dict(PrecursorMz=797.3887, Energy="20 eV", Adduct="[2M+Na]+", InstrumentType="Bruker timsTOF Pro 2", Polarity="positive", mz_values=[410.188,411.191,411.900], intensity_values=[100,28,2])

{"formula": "C21H29N3O2S", "precursor_ion": "C42H58N6NaO4S2+"}
